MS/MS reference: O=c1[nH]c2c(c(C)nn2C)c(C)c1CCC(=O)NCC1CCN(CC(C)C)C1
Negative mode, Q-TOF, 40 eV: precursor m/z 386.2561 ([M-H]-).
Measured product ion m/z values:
230.094 100 C12H12N3O2-
386.255 66 C21H32N5O2-
366.229 41
215.070 38 C11H9N3O2-
202.099 32 C11H12N3O-
368.244 27 C21H30N5O-
188.083 24 C10H10N3O-
353.222 15 C20H27N5O-
228.078 15 C12H10N3O2-
176.083 12 C9H10N3O-
340.250 7 C20H30N5-
174.067 5 C9H8N3O-
204.115 4 C11H14N3O-
200.046 2
342.266 2 C20H32N5-
